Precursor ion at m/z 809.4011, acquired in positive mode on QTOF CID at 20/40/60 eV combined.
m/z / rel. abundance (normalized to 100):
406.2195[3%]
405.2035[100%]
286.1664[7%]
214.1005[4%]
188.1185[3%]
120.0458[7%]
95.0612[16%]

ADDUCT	[2M+H]+
FORMULA	C22H24N6O2
NAME	4-{[(1-methyl-1H-imidazol-2-yl)methyl]amino}-N-[4-methyl-3-(2-oxoimidazolidin-1-yl)phenyl]benzamide
SMILES	Cc1ccc(NC(=O)c2ccc(NCc3nccn3C)cc2)cc1N1CCNC1=O
